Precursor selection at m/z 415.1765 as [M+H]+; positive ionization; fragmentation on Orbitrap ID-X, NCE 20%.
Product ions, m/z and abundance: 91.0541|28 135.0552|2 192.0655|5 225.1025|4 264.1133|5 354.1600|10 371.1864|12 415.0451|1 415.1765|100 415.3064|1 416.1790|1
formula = C24H22N4O3
fragments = 371.1864 C23H23N4O+; 264.1133 C16H14N3O+; 192.0655 C10H10NO3+; 91.0541 C7H7+
smiles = CC(NC(=O)OCc1ccccc1)c1ccc(C(=O)Nc2ccnc3[nH]ccc23)cc1
